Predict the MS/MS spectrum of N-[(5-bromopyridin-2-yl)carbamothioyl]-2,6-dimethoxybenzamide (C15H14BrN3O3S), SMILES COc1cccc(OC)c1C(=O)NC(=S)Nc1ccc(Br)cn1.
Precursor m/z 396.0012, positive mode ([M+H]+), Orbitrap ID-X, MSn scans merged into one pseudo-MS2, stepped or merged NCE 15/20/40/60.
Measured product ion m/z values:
strong (>30%): 107.013 122.036 165.055
medium (5-30%): 51.023 55.018 77.038 150.031 168.042
